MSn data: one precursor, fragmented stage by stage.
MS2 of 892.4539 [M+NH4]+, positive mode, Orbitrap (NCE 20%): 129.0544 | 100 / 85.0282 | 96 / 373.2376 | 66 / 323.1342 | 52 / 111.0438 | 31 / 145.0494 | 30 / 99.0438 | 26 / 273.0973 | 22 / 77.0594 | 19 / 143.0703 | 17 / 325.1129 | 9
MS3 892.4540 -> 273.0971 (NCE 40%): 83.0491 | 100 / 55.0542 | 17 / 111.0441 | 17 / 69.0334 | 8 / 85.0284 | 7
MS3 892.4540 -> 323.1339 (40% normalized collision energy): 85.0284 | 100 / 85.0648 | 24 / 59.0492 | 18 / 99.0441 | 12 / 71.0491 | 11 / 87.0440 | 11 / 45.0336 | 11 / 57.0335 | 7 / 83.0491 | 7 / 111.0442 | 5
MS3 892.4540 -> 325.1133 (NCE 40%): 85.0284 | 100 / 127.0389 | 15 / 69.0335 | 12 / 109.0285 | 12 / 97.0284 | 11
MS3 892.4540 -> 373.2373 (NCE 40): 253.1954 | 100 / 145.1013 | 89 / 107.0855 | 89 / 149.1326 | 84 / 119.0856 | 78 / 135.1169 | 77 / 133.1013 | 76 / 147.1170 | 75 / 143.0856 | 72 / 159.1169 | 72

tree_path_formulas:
C42H70NO19+ -(C30H49NO9)-> C12H21O10+
C42H70NO19+ -(C19H37NO15)-> C23H33O4+
1. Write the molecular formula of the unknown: C42H66O19
2. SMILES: COC1C(O)C(OC2CCC3(C)C(CCC4C3CCC35COC6(COC(=O)C6)C3CCC45O)C2)OC(C)C1OC1OC(CO)C(OC2OC(CO)C(O)C(O)C2O)C(O)C1O
